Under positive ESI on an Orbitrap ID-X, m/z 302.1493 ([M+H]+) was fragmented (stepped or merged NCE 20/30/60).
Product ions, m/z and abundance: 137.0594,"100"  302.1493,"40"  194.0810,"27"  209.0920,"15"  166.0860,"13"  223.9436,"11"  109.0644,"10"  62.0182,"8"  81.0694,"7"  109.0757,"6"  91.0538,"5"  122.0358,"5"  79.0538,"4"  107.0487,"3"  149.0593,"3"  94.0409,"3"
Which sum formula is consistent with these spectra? C16H19N3O3
Name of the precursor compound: 2-(2-methoxy-6-{[(pyridin-3-ylmethyl)amino]methyl}phenoxy)acetamide
SMILES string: COc1cccc(CNCc2cccnc2)c1OCC(N)=O
